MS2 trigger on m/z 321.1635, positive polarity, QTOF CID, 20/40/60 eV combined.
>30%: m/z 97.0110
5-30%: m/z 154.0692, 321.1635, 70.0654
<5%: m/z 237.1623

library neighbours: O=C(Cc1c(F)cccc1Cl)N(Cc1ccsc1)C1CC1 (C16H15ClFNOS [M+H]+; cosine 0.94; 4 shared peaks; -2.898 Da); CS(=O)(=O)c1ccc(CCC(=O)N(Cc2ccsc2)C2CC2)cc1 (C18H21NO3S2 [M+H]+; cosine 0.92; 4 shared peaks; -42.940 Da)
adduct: [M+H]+
candidate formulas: C17H24N2O2S (+1.2 ppm), C14H22F6O (-3.9 ppm), C9H23ClF2N6O2 (+7.2 ppm); 34 CHNOPSFCl formulas within 10 ppm
formula: C17H24N2O2S
smiles: CC1(C)C(NC(=O)N(Cc2cccs2)C2CC2)C2CCOC21
